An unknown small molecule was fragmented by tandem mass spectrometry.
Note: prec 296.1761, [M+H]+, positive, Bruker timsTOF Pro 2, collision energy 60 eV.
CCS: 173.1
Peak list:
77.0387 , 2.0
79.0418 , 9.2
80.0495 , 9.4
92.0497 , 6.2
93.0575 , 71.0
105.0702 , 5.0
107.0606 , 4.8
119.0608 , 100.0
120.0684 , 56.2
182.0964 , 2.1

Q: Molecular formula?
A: C18H21N3O
Q: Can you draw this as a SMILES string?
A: C=CCNC(=O)N(CCc1ccccc1)Cc1ccncc1
